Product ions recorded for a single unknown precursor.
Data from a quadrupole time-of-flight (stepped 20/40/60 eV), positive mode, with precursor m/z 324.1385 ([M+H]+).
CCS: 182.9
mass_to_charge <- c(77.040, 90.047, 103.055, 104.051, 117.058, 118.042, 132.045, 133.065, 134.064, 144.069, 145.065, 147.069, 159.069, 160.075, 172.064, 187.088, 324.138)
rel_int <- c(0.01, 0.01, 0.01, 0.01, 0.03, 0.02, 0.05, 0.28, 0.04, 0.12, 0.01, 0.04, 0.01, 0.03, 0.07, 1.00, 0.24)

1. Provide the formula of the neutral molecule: C15H21N3O3S
2. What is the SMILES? CCCCS(=O)(=O)NCc1nc(-c2ccc(OC)cc2)c[nH]1
